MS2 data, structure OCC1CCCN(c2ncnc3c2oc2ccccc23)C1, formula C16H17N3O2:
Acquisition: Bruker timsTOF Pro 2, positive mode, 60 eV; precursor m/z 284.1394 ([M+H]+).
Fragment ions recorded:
198.067 100
170.049 67
171.056 53
132.045 29
186.067 26
169.040 26
144.045 24
224.083 22
116.050 17
185.068 16
159.056 15
184.064 15
197.072 14
158.048 14
104.050 10
103.042 10
